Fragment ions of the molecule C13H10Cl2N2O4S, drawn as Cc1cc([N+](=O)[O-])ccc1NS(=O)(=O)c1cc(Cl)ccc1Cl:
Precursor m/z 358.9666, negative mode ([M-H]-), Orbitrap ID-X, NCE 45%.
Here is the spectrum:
45.9931 = 5 <NO2->, 77.9651 = 14 <NO2S->, 144.9614 = 100 <C6H3Cl2->, 150.0431 = 26 <C7H6N2O2->, 151.0509 = 38 <C7H7N2O2->, 160.9563 = 8, 208.9231 = 26 <C6H3Cl2O2S->, 223.0507 = 5, 259.0272 = 8, 295.0037 = 18, 322.9891 = 4 <C13H8ClN2O4S->, 358.9654 = 13 <C13H9Cl2N2O4S->.
